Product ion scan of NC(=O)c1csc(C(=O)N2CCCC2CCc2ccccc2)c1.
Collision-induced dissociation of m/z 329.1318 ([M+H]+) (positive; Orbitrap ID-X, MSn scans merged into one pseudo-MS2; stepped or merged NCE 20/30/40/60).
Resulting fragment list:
(153.996 | 100) = C6H4NO2S+ | (329.132 | 37) = C18H21N2O2S+ | (91.054 | 28) = C7H7+ | (110.990 | 23) = C5H3OS+ | (82.995 | 16) = C4H3S+ | (68.979 | 14) | (135.985 | 11) = C6H2NOS+ | (117.070 | 9) = C9H9+ | (70.029 | 9) = C3H4NO+ | (59.990 | 7) | (95.013 | 7) | (64.018 | 6) = C4H2N+
